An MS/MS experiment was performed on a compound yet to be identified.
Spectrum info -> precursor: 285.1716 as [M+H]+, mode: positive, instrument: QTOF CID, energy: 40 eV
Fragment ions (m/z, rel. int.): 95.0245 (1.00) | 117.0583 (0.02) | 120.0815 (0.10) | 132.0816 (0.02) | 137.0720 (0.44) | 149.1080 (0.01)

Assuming [M+H]+, what neutral mass results? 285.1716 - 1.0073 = 284.1643 Da.
Tolerance 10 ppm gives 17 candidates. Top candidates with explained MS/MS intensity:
C13H21FN4O2 -1.9 ppm, 100%
C16H20N4O +2.2 ppm, 100%
C14H25N2O2P -3.7 ppm, 100%
Equal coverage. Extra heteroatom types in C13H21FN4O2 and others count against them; C16H20N4O stands (+2.2 ppm, RDBE 9).
My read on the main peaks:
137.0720 C7H9N2O+, loss of C9H12N2
120.0815 C8H10N+, loss of C8H11N3O
95.0245 C4H3N2O+, loss of C12H18N2
Which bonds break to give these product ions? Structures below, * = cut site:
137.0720 *C(=O)c1ccn(C(C)C)n1
95.0245 *C(=O)c1ccn(*)n1
The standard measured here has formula C16H20N4O and structure CC(C)n1ccc(C(=O)N2CCC(c3ccncc3)C2)n1.
